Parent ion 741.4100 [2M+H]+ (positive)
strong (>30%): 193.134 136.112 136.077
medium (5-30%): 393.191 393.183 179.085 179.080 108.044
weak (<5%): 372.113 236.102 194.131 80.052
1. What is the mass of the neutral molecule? 370.2005
2. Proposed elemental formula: C20H26N4O3
3. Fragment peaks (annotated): 236.102 C11H14N3O3+; 193.134 C11H17N2O+; 136.112 C9H14N+; 136.077 C8H10NO+; 108.044 C6H6NO+
4. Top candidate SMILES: c1c(C)cc(C)c(NC(=O)CNC(=O)NCc2cccnc2OCC)c1C
5. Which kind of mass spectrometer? Bruker timsTOF Pro 2
6. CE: 60 eV
7. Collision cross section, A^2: 268.2
